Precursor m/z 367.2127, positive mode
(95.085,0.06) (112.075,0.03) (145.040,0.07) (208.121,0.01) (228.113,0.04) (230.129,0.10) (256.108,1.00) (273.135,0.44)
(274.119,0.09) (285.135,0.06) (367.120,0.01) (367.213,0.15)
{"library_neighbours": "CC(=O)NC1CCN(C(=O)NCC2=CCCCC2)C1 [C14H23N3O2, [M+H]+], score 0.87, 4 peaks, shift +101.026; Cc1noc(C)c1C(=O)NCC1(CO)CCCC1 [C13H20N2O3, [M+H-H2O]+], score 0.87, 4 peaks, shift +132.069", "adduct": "[M+H]+", "neutral_mass": "366.2056", "formula": "C21H26N4O2", "smiles": "O=C(NCCC1=CCCC1)N1CCC(c2nc(-c3ccccc3)no2)CC1", "name": "N-[2-(cyclopent-1-en-1-yl)ethyl]-4-(3-phenyl-1,2,4-oxadiazol-5-yl)piperidine-1-carboxamide", "instrument": "Orbitrap ID-X", "collision_energy": "NCE 20%"}
